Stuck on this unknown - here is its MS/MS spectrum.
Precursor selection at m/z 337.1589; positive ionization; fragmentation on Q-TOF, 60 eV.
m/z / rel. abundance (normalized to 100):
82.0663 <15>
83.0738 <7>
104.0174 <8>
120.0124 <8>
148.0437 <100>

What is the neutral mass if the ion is [M+H]+? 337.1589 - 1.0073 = 336.1516 Da.
Formula: C17H24N2O3S, +2.6 ppm, RDBE 7 (one of 50 candidates at 10 ppm).
Can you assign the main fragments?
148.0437 C5H10NO2S+, loss of C12H15NO
120.0124 C3H6NO2S+, loss of C14H19NO
104.0174 C3H6NOS+, loss of C14H19NO2
83.0738 C5H9N+, loss of C12H16NO3S
82.0663 C5H8N+, loss of C12H17NO3S
Observed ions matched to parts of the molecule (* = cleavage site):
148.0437 *CN1CCS(=O)(=O)CC1
83.0738 *C1CCN(*)CC1
82.0663 *C1CCN(*)CC1
Identified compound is 4-[2-oxo-2-(4-phenylpiperidin-1-yl)ethyl]-1lambda6-thiomorpholine-1,1-dione; C17H24N2O3S; O=C(CN1CCS(=O)(=O)CC1)N1CCC(c2ccccc2)CC1
